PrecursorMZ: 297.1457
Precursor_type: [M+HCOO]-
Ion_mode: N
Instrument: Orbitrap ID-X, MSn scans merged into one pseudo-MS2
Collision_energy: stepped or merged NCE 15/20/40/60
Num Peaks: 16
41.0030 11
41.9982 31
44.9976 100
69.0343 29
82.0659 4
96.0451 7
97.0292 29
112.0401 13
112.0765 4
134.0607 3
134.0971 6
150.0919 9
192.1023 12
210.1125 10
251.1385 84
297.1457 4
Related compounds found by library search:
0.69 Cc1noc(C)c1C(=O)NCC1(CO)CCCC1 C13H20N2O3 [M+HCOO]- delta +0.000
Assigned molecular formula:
C13H20N2O3
Give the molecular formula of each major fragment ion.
251.1385 C13H19N2O3-, 210.1125 C11H16NO3-, 192.1023 C11H14NO2-, 112.0401 C5H6NO2-, 97.0292 C5H5O2-, 69.0343 C4H5O-, 41.9982 CNO-, 41.0030 C2HO-
Predicted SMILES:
Cc1noc(C)c1CC(=O)NC1(CO)CCCC1
